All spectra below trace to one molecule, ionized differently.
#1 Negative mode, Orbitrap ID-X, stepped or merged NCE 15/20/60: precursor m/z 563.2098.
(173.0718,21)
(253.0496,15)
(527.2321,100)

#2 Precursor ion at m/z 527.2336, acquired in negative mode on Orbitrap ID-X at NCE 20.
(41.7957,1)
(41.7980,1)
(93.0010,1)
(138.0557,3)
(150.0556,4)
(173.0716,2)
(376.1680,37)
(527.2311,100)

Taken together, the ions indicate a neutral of 528.2404 from 563.2098 as [M+Cl]-; 528.2409 from 527.2336 as [M-H]-.
{"formula": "C27H36N4O5S", "fragments": "from the [M+Cl]- precursor, 527.2321 C27H35N4O5S-, 173.0718 C10H9N2O-", "smiles": "CCS(=O)(=O)N1CCC(C(C)n2c(C)c(C(=O)NCc3c(OC)cc(C)[nH]c3=O)c3ccccc32)CC1"}
